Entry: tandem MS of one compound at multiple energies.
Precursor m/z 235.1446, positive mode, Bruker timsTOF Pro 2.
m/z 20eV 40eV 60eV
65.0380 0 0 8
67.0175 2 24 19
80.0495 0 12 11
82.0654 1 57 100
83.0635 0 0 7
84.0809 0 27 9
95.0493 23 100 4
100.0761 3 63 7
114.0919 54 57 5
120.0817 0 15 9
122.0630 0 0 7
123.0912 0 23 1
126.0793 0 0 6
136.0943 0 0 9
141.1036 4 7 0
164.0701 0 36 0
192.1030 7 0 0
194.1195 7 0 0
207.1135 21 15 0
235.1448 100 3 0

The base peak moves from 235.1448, C13H19N2O2+, at the lowest energy to 82.0654, C5H8N+, at the highest.
ADDUCT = [M+H-CH3OH]+
FORMULA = C14H22N2O3
SMILES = CNC(=O)C1(COC)CCCN1C(=O)C=C1CCC1
